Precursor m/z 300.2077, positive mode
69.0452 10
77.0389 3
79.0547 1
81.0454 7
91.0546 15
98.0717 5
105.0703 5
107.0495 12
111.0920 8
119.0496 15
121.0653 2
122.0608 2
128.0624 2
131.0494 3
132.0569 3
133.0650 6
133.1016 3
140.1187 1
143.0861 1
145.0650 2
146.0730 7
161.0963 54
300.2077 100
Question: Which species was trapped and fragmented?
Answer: [M+H]+
Question: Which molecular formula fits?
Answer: C18H25N3O
Question: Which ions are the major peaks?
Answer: 161.0963 C11H13O+, 133.0650 C9H9O+, 119.0496 C8H7O+, 111.0920 C6H11N2+, 107.0495 C7H7O+, 91.0546 C7H7+, 81.0454 C4H5N2+, 69.0452 C3H5N2+
Question: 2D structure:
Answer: CC(C)n1cncc1CNC1CC(C)(C)Oc2ccccc21
Question: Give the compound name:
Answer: 2,2-dimethyl-N-{[1-(propan-2-yl)-1H-imidazol-5-yl]methyl}-3,4-dihydro-2H-1-benzopyran-4-amine
Question: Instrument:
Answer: Bruker timsTOF Pro 2
Question: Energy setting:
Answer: stepped 20/40/60 eV
Question: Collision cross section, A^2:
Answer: 171.2
